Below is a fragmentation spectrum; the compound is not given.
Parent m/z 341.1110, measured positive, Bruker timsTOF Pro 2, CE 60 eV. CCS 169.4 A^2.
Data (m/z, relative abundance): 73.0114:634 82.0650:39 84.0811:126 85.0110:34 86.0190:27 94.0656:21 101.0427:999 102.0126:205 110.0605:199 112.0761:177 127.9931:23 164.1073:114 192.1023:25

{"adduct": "[M+H]+", "neutral_mass": "340.1028", "precursor_ion": "C14H21N4O2S2+", "formula": "C14H20N4O2S2", "rdbe": "7", "groups": "amide; thioether; piperidine", "smiles": "CSC1(C(=O)N2CCC(C(=O)Nc3nncs3)CC2)CCC1"}
